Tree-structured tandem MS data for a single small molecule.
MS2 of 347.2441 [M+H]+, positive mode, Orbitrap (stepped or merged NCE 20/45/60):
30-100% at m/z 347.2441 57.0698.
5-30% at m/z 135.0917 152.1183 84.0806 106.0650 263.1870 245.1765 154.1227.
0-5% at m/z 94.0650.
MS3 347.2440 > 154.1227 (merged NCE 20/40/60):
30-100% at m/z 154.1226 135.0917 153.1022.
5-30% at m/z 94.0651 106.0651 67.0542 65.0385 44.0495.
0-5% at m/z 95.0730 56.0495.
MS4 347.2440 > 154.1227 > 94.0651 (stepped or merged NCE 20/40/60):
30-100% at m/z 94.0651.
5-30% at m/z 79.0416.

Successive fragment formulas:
C19H31N4O2+ -(C10H15N3O)-> C9H16NO+ -(C3H8O)-> C6H8N+
Question: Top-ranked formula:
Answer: C19H30N4O2
Question: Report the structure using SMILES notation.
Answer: O=C(N1CCCC(C(=O)NCc2cccc(N(C)C)n2)C1)C(C)(C)C
